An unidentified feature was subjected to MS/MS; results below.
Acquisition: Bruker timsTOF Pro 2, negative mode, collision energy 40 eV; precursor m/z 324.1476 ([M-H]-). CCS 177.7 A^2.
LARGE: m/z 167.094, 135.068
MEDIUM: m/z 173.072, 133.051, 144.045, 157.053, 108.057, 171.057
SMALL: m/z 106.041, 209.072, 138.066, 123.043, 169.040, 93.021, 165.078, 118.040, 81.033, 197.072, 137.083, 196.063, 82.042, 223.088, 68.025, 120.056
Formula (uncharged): C17H19N5O2
Give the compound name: 3-{[(2S,4R)-4-methoxy-2-(1H-1,2,4-triazol-5-yl)pyrrolidin-1-yl]methyl}-1,2-dihydroquinolin-2-one
Candidate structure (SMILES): COC1CC(c2ncn[nH]2)N(Cc2cc3ccccc3[nH]c2=O)C1
